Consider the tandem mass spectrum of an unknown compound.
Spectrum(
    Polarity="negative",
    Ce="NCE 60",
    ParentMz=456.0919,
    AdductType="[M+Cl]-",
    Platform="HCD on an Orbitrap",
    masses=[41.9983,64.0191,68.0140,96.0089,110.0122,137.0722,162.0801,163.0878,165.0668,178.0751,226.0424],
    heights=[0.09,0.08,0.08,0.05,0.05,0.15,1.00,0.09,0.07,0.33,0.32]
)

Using [M+Cl]-, the arithmetic 456.0919 - 34.9694 gives 421.1225 Da for M.
For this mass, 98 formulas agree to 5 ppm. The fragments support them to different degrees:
C12H20ClN9O6 0.0 ppm, 100%
C26H16FN3O2 -0.4 ppm, 100%
C20H24ClN3O3S -0.5 ppm, 100%
C16H14F3N9O2 +0.6 ppm, 100%
The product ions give C20H24ClN3O3S and C12H20ClN9O6 the same support; formula: C20H24ClN3O3S (-0.5 ppm, RDBE 10).
Main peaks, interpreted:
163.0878 C9H11N2O-, loss of C11H13Cl2NO2S
137.0722 C7H9N2O-, loss of C13H15Cl2NO2S
68.0140 C3H2NO-, loss of C17H22Cl2N2O2S
64.0191 C4H2N-, loss of C16H22Cl2N2O3S
41.9983 CNO-, loss of C19H24Cl2N2O2S; cyanate
Interpreted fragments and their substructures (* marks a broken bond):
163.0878 *c1c[nH]c(C(=O)N2CCCC2)c1
64.0191 *c1c[nH]c(*)c1
Compound: O=C(c1cc(S(=O)(=O)N2CCCC2Cc2ccccc2Cl)c[nH]1)N1CCCC1; Formula: C20H24ClN3O3S
